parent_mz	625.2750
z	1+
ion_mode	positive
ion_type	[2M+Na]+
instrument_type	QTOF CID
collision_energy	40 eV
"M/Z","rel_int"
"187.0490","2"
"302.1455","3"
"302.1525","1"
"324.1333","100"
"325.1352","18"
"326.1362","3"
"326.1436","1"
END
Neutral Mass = 301.1426
Formula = C16H19N3O3
Groups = carboxylic acid, amide, pyrimidine
Smiles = O=C(NC1C2CCC(C2)C1C(=O)O)c1ccnc(C2CC2)n1
Name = rac-(1R,2S,3R,4S)-3-(2-cyclopropylpyrimidine-4-amido)bicyclo[2.2.1]heptane-2-carboxylic acid
